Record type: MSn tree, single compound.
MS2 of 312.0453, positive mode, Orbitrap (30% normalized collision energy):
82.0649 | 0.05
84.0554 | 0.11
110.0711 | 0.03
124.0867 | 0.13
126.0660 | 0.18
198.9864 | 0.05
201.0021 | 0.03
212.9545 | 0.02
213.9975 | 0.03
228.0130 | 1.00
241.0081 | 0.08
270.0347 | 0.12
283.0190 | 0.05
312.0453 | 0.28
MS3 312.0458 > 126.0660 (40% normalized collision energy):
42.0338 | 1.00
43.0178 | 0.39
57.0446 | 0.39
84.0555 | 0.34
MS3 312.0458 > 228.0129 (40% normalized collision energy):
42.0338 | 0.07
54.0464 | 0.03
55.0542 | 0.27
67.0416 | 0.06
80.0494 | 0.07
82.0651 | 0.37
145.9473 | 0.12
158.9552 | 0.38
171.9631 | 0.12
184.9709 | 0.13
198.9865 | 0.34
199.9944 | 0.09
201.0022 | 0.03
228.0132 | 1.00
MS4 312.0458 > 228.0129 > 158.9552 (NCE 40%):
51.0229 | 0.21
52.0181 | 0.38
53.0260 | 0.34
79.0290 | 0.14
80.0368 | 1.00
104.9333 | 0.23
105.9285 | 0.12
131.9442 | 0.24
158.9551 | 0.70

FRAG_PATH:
C11H15BrN5O+ -(C6H7BrN2)-> C5H8N3O+
C11H15BrN5O+ -(C3H4N2O)-> C8H11BrN3+ -(C4H7N)-> C4H4BrN2+
ADDUCT: [M+H]+
FORMULA: C11H14BrN5O
SMILES: Cc1nc(CN2CC(Cn3cc(Br)cn3)C2)no1
